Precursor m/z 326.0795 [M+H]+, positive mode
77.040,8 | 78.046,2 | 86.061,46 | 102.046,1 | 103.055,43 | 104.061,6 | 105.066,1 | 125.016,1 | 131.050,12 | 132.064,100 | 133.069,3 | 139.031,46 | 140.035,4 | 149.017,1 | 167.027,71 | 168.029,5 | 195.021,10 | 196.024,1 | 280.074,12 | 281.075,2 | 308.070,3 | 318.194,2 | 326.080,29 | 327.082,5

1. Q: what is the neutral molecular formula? C15H16ClNO5
2. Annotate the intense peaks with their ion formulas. 280.074 C14H15ClNO3+, 195.021 C10H8ClO2+, 167.027 C9H8ClO+, 139.031 C8H8Cl+, 131.050 C9H7O+, 103.055 C8H7+, 86.061 C4H8NO+, 77.040 C6H5+
3. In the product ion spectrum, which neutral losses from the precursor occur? CH2O2 (formic acid (or H2O + CO)) to 280.074
4. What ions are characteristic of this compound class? 77.040 = phenyl
5. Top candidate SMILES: O=C(O)C1COCCN1C(=O)C1COc2ccc(Cl)cc2C1
6. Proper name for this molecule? 4-(6-chloro-3,4-dihydro-2H-1-benzopyran-3-carbonyl)morpholine-3-carboxylic acid
7. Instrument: Bruker timsTOF Pro 2
8. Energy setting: 20/40/60 eV combined
9. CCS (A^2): 170.7
